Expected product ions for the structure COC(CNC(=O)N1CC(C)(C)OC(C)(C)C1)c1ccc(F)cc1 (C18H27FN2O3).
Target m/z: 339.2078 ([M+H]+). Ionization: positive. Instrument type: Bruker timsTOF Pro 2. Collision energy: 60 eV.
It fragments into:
70.065 691 C4H8N+
73.066 312 C4H9O+
82.066 999 C5H8N+
91.055 240 C7H7+
96.081 787 C6H10N+
101.039 272
108.081 299
109.045 684 C7H6F+
111.105 243 C7H13N+
126.128 912 C8H16N+
136.056 509 C8H7FN+
146.041 844 C9H5FN+
CCS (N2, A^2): 183.8
